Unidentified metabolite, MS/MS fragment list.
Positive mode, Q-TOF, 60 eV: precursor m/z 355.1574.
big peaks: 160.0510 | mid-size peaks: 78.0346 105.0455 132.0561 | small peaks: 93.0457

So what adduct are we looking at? [M+H]+. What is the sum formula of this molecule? C19H19FN4O2. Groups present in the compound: amide; benzene ring; piperidine; pyrazole; pyrimidine; aryl fluoride. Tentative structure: Cc1ccn2ncc(C(=O)N3CCC(Oc4ccc(F)cc4)CC3)c2n1.
